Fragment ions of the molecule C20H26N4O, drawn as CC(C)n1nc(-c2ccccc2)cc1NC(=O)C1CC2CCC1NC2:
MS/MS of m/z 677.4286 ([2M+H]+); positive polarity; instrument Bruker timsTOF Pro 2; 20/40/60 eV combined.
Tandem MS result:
Mass:
339.219 202.133 138.089 245.042 151.089
Relative:
100 7 6 6 5
label:
[C20H27N4O+] [C12H16N3+] - - -
CCS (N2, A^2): 261.3
